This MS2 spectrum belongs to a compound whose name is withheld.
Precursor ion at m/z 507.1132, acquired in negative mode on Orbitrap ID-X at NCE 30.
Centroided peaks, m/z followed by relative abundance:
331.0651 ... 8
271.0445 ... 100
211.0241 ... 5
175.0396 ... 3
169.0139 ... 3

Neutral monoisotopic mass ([M-H]-): 507.1132 + 1.0073 = 508.1205 Da
Accurate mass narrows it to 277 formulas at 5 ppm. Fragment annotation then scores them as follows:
C22H19F3N4O7 -0.2 ppm, 100%
C20H16N10O7 +0.3 ppm, 100%
C24H25FO9S +0.3 ppm, 100%
C23H24O13 -2.4 ppm, 100%
Parsimony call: C23H24O13 (-2.4 ppm, RDBE 12) beats C20H16N10O7, which covers the fragments equally but needs more heteroatom kinds.
Fragment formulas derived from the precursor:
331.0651 C13H15O10-, loss of C10H8O3
271.0445 C11H11O8-, loss of C12H12O5
211.0241 C9H7O6-, loss of C14H16O7
175.0396 C10H7O3-, loss of C13H16O10
Annotation: O=C(OCC1OC(OC2CCC(=O)c3c(O)ccc(O)c32)C(O)C(O)C1O)c1cc(O)c(O)c(O)c1, C23H24O13
Any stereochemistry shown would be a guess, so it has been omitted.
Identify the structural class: Benzenoids > Benzene and substituted derivatives > Benzoic acids and derivatives
